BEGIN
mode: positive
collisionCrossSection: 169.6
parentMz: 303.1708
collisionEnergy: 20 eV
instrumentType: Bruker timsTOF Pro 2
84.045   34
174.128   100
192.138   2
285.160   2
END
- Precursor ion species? [M+H]+
- What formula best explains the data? C17H22N2O3
- Annotated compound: 5-{4-[2-(hydroxymethyl)phenyl]piperidine-1-carbonyl}pyrrolidin-2-one
- Write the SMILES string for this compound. c1cccc(CO)c1C1CCN(C(=O)C2CCC(=O)N2)CC1
